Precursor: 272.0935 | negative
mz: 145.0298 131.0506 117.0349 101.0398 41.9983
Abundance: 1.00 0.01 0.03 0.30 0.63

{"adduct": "[M-H]-", "neutral_mass": "273.1001", "formula": "C15H15NO4", "precursor_ion": "C15H14NO4-", "smiles": "O=C(NCC1(O)CCC1)c1cc(=O)c2ccccc2o1", "instrument": "Orbitrap ID-X", "collision_energy": "NCE 60%"}
